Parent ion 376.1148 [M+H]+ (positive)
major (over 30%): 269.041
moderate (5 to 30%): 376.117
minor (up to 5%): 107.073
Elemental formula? C18H21N3O2S2. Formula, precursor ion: C18H22N3O2S2+. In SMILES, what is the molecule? Cc1cccc(NS(=O)(=O)c2c(C)sc(C)c2-c2n[nH]c(C)c2C)c1. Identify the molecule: 4-(3,4-DIMETHYL-1H-PYRAZOL-5-YL)-2,5-DIMETHYL-N-(3-METHYLPHENYL)THIOPHENE-3-SULFONAMIDE. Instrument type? Orbitrap ID-X. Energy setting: NCE 20%.
